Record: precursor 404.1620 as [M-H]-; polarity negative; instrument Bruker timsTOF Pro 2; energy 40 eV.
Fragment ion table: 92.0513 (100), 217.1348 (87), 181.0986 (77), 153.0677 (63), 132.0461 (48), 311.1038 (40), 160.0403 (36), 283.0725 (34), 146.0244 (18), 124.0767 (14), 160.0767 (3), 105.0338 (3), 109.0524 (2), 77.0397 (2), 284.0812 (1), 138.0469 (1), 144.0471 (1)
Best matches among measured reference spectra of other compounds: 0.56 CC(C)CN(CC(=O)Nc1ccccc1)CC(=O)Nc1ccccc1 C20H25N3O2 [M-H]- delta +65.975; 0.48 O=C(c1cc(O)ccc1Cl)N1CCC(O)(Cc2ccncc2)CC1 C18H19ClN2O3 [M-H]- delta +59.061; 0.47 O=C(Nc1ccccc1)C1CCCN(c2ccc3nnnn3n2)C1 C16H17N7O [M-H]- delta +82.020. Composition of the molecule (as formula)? C23H23N3O4. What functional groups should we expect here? amide, imide, benzene ring. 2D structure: CC(C)(C(=O)Nc1ccccc1)N(C(=O)CN1C(=O)c2ccccc2C1=O)C1CC1. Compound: 2-[N-cyclopropyl-2-(1,3-dioxo-2,3-dihydro-1H-isoindol-2-yl)acetamido]-2-methyl-N-phenylpropanamide.
